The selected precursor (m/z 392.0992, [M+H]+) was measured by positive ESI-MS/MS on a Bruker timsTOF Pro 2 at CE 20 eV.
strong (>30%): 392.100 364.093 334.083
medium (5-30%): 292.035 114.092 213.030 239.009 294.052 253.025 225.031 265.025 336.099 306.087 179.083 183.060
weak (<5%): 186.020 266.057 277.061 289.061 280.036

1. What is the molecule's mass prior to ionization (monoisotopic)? 391.0915
2. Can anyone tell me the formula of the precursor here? C17H16F2N5O2S+
3. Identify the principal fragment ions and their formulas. 239.009 C10H5F2N2OS+; 213.030 C9H7F2N2S+
4. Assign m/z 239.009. C10H5F2N2OS+
5. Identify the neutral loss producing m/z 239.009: C7H11N3O
6. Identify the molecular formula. C17H15F2N5O2S
7. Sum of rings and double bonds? 12
8. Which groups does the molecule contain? amide; benzene ring; thiazole; aryl fluoride
9. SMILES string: c1c(F)ccc(F)c1-c1csc(NC(=O)c2cn(CC3(C)COC3)nn2)n1
